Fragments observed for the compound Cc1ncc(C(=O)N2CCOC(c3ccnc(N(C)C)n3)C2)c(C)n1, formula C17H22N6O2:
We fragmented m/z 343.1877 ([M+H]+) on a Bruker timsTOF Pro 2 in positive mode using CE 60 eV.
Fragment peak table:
80.0507:571 94.0298:92 107.0613:999 122.0722:34 124.0880:52 134.0718:99 135.0563:992 136.0878:49 138.1030:68 152.0833:38 166.0986:64 178.0977:46
CCS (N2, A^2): 179.5
